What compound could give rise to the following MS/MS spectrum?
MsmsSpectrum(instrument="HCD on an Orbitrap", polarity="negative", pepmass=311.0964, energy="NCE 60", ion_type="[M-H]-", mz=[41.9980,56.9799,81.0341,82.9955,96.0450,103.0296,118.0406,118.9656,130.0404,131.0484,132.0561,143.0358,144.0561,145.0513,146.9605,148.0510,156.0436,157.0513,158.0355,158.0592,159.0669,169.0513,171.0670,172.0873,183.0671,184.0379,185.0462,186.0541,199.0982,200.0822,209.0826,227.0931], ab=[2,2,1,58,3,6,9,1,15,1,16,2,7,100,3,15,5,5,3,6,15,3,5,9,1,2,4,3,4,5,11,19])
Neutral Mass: 312.1045
Formula: C16H16N4OS
Rdbe: 11
Groups: alcohol, aniline nitrogen, pyridine, thiophene, pyrimidine
Smiles: C1CC1C(O)(CNc1ncnc2ncccc12)c1cccs1
